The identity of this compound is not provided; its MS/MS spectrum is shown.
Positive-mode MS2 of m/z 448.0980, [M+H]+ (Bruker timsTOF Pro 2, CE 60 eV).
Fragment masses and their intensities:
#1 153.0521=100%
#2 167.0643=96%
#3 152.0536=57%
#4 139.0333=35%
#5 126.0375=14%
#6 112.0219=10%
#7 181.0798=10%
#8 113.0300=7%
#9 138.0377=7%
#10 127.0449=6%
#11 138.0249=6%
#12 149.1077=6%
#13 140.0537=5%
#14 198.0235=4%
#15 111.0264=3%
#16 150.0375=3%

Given [M+H]+, one obtains M = 448.0980 - 1.0073 = 447.0907 Da.
Of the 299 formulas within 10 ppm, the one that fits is C18H20F3N3O3S2 (+2.0 ppm, RDBE 9).
Fragment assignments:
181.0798 C9H13N2S+, loss of C9H8F3NO3S
167.0643 C8H11N2S+, loss of C10H10F3NO3S
138.0377 C7H8NS+, loss of C11H13F3N2O3S
126.0375 C6H8NS+, loss of C12H13F3N2O3S
112.0219 C5H6NS+, loss of C13H15F3N2O3S
This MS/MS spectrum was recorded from FC(F)(F)CNC(=O)c1ccc(S(=O)(=O)N(C)C2CCCc3nc(C)sc32)cc1, which has the formula C18H20F3N3O3S2.
